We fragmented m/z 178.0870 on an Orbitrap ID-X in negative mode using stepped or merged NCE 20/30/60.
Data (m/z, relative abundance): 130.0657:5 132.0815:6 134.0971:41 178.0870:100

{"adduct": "[M-H]-", "candidate_formulas": "C10H13NO2 (-2.0 ppm), C5H14ClN5 (+2.8 ppm)", "formula": "C10H13NO2", "neutral_losses": "CO2 (carbon dioxide) to 134.0971, CH2O2 (formic acid (or H2O + CO)) to 132.0815", "smiles": "Cc1cccc(C)c1NCC(=O)O"}
